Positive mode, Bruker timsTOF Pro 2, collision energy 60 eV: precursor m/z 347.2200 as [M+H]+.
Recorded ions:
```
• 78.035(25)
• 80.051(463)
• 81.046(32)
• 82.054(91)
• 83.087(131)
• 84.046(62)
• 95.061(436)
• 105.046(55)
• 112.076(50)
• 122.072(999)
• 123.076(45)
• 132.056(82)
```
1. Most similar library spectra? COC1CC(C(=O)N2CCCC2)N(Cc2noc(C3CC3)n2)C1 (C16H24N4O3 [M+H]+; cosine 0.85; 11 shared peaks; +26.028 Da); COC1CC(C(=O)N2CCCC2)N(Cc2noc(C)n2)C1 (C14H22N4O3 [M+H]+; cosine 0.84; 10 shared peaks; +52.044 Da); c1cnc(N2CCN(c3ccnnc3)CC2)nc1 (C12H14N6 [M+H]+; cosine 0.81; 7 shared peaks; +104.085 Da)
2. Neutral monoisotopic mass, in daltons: 346.2117
3. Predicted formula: C17H26N6O2
4. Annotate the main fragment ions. 122.072 C6H8N3+, 95.061 C5H7N2+, 83.087 C6H11+, 82.054 C4H6N2+, 80.051 C5H6N+
5. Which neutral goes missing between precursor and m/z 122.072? C11H19N3O2
6. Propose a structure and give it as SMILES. COC1CC(c2nncn2C)N(Cc2noc(C3CCCCC3)n2)C1
7. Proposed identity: 5-cyclohexyl-3-{[(2S,4R)-4-methoxy-2-(4-methyl-4H-1,2,4-triazol-3-yl)pyrrolidin-1-yl]methyl}-1,2,4-oxadiazole
